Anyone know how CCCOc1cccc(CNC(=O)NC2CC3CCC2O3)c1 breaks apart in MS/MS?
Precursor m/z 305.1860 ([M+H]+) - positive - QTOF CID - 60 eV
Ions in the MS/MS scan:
- +++ >30%: 77.039 [C6H5+], 79.054 [C6H7+], 107.049 [C7H7O+]
- ++ 5-30%: 67.054 [C5H7+], 70.065 [C4H8N+], 72.045 [C3H6NO+], 81.057 [C5H7N+], 91.055 [C7H7+], 96.081 [C6H10N+], 97.065 [C6H9O+], 114.092 [C6H12NO+], 149.096 [C10H13O+]
- + <5%: 80.049 [C5H6N+]
Ion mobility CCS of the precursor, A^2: 176.7
